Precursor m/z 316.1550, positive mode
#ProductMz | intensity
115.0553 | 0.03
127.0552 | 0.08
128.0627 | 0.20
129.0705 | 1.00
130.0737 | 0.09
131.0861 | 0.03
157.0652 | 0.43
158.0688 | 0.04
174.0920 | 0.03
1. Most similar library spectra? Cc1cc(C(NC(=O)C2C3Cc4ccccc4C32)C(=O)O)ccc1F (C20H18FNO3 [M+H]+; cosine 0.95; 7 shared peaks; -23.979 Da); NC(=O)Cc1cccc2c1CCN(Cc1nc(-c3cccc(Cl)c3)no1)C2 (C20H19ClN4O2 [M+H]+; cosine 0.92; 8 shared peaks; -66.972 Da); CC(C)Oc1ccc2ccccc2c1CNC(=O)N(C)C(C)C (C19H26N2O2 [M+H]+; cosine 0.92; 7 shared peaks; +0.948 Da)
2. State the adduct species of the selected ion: [M+H]+
3. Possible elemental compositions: C18H21NO4 (+2.1 ppm), C8H22FN7O3S (-3.7 ppm), C9H26N5O3PS (-5.3 ppm); 35 CHNOPSFCl formulas within 10 ppm
4. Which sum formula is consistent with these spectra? C18H21NO4
5. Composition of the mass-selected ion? C18H22NO4+
6. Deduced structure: O=C(O)CC1(NC(=O)C2C3Cc4ccccc4C32)CCOCC1
7. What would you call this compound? 2-(4-{1H,1aH,6H,6aH-cyclopropa[a]indene-1-amido}oxan-4-yl)acetic acid
8. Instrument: Bruker timsTOF Pro 2
9. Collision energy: 40 eV
10. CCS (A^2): 177.1
